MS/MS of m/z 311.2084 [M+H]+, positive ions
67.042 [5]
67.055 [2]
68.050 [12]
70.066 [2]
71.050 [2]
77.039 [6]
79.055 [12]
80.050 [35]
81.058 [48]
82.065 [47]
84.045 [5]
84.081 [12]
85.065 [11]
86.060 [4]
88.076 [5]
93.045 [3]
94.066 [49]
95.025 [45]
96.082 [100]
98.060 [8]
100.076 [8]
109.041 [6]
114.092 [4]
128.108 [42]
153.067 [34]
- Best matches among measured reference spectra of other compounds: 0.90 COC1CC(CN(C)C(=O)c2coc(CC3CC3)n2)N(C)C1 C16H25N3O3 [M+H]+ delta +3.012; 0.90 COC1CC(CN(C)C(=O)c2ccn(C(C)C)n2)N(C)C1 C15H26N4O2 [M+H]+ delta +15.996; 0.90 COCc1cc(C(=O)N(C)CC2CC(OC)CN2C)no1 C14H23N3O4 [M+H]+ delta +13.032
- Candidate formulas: C12H27FN4O4 (-1.6 ppm), C15H26N4O3 (+2.0 ppm), C15H29ClF2N2 (+7.7 ppm), C12H30N4O3S (-8.8 ppm); 14 CHNOPSFCl formulas within 10 ppm
- Which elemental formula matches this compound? C15H26N4O3
- Assign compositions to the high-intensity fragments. 153.067 C7H9N2O2+, 128.108 C7H14NO+, 96.082 C6H10N+, 95.025 C4H3N2O+, 94.066 C6H8N+, 82.065 C5H8N+, 81.058 C5H7N+, 80.050 C5H6N+
- What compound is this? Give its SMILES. COCCn1ccc(C(=O)N(C)CC2CC(OC)CN2C)n1
- MS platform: Bruker timsTOF Pro 2
- CE: 60 eV
- CCS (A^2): 173.6
